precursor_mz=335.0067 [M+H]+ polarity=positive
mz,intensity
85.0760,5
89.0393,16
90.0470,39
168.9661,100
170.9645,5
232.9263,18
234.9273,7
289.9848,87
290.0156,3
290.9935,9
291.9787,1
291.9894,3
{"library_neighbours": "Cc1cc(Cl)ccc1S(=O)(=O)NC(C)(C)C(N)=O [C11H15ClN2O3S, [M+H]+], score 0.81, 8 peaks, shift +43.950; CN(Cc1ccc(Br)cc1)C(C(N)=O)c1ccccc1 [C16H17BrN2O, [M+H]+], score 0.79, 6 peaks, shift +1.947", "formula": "C11H15BrN2O3S", "fragments": "290.9935 C10H14BrNO2S+, 289.9848 C10H13BrNO2S+, 232.9263 C7H6BrO2S+, 168.9661 C7H6Br+, 90.0470 C7H6+, 89.0393 C7H5+, 85.0760 C4H9N2+", "name": "2-(N-ethyl-3-bromo-5-methylbenzenesulfonamido)acetamide", "smiles": "Cc1cc(Br)cc(S(=O)(=O)N(CC)CC(N)=O)c1", "instrument": "Bruker timsTOF Pro 2", "collision_energy": "20/40/60 eV combined", "ccs": "164.4"}
